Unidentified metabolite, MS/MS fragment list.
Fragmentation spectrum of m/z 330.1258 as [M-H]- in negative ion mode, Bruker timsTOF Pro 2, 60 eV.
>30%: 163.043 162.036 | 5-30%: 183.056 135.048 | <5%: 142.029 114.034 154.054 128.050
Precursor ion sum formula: C17H17FN3O3-. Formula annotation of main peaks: 162.036 C9H5FNO-; 142.029 C9H4NO-. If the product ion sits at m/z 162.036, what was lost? C8H12N2O2. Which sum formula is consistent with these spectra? C17H18FN3O3. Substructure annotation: benzene ring, indole, aryl fluoride. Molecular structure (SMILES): Cc1cc2c(F)c(OCc3nnc(C4CCCOC4)o3)ccc2[nH]1.
